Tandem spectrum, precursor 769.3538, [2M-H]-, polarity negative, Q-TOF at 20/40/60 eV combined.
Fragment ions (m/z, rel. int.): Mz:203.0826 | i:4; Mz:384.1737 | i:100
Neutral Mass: 385.1802
Formula: C21H24FN3O3
Fragments: 203.0826 C11H11N2O2-
Groups: amide; aniline nitrogen; benzene ring; morpholine; aryl fluoride
Smiles: CCNC(=O)c1ccc(C)c(NC(=O)c2cc(F)cc(N3CCOCC3)c2)c1
